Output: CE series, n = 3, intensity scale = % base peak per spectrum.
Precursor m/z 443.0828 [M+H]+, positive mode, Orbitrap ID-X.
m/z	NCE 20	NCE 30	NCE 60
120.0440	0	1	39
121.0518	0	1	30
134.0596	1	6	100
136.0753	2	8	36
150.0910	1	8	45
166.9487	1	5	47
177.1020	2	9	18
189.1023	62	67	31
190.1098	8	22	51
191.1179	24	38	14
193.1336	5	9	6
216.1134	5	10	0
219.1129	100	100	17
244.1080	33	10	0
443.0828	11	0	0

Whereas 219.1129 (C12H15N2O2+) is the most intense fragment under gentle conditions, 134.0596 (C8H8NO+) prevails under harsh ones.
fragments	219.1129 C12H15N2O2+; 191.1179 C11H15N2O+; 189.1023 C11H13N2O+; 177.1020 C10H13N2O+; 150.0910 C9H12NO+; 136.0753 C8H10NO+; 134.0596 C8H8NO+; 120.0440 C7H6NO+
formula	C19H19BrN6O2
smiles	COc1ccccc1N1CCN(C(=O)c2nnn(-c3ccc(Br)cc3)n2)CC1
